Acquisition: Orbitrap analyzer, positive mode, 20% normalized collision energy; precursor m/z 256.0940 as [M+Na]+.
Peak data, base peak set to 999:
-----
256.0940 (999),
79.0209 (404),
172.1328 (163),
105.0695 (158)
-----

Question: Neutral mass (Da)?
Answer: 233.1052
Question: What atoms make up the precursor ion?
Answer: C13H15NNaO3+
Question: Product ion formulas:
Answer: 105.0695 C8H9+
Question: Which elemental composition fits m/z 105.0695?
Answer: C8H9+
Question: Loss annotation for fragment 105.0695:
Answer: C5H6NNaO3
Question: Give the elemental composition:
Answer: C13H15NO3
Question: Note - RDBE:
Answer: 7
Question: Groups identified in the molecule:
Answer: carboxylic acid, lactam, benzene ring
Question: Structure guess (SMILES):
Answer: Cc1ccc(CN2CC(C(=O)O)CC2=O)cc1
